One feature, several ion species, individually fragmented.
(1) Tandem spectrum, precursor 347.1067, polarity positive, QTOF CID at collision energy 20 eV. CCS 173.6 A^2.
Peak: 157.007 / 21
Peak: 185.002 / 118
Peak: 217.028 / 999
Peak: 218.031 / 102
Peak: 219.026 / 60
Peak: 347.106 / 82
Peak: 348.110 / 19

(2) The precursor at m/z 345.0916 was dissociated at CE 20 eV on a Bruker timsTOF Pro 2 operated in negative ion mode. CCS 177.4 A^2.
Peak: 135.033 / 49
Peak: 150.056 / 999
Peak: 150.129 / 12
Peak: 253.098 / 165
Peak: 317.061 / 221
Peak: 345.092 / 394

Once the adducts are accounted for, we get 346.0994 from 347.1067 as [M+H]+, 346.0989 from 345.0916 as [M-H]-.
Q: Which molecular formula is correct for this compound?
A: C17H18N2O4S
Q: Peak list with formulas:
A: from the [M+H]+ precursor, 185.002 C6H5N2O3S+
Q: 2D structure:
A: COC(=O)c1ccc(S(=O)(=O)NC2(c3ccccc3)CCC2)cn1
